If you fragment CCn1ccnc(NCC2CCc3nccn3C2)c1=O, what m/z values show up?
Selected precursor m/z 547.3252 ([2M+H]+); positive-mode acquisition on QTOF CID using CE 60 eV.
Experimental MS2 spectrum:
tall, 30-100%: 274.1669 [C14H20N5O+]
medium, 5-30%: 135.0921 [C8H11N2+] / 192.1135 [C10H14N3O+] / 257.1406 [C14H17N4O+]
short, 0-5%: 123.0939 / 152.0817 [C7H10N3O+]
